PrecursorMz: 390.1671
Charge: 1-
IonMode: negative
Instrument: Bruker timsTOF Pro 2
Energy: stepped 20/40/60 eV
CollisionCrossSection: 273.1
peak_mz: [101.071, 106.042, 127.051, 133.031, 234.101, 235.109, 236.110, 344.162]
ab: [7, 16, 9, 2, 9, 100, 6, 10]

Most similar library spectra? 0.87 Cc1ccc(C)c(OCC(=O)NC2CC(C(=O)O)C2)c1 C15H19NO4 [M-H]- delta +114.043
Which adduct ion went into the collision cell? [M+HCOO]-
Neutral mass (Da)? 345.1689
Give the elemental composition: C18H23N3O4
Precursor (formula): C19H24N3O6-
Major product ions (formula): 344.162 C18H22N3O4-; 235.109 C12H15N2O3-; 127.051 C5H7N2O2-; 101.071 C4H9N2O-
RDB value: 9
Functional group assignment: amide, benzene ring
Enter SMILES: N(CC)C(=O)CNC(=O)Cc1ccc(OCc2c(C)noc2C)cc1
